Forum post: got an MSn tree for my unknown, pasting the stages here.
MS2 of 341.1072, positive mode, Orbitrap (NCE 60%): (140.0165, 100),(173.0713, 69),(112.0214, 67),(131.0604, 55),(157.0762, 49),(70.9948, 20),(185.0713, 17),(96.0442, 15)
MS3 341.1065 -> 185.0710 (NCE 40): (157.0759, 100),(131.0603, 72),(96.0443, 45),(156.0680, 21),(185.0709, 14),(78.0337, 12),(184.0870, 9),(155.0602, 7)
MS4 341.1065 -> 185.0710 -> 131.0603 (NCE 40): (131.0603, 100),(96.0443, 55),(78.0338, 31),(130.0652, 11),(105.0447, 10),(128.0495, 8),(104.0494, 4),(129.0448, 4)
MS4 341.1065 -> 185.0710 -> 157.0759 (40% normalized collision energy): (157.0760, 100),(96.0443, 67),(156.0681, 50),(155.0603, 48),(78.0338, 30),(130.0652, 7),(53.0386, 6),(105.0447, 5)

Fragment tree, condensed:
C17H17N4O2S+ -(C6H8N2OS)-> C11H9N2O+ -(C3H2O)-> C8H7N2+
C17H17N4O2S+ -(C6H8N2OS)-> C11H9N2O+ -(CO)-> C10H9N2+
Adduct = [M+H]+
Formula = C17H16N4O2S
Smiles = Cc1nc(C)c(C(=O)N2CCc3nc4ccccn4c(=O)c3C2)s1
